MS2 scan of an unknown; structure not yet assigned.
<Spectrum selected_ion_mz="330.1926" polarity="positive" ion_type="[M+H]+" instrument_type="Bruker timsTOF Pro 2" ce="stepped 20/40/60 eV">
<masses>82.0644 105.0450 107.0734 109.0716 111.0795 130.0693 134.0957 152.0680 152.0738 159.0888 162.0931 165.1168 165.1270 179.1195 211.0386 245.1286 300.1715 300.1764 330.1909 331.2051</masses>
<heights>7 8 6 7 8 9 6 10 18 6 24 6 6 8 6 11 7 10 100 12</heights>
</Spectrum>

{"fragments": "107.0734 C7H9N+, 105.0450 C6H5N2+, 82.0644 C5H8N+", "formula": "C17H23N5O2", "groups": "amide; aniline nitrogen", "smiles": "Cc1noc(C(C)C)c1C(=O)N1CCCN(c2cccnn2)CC1"}
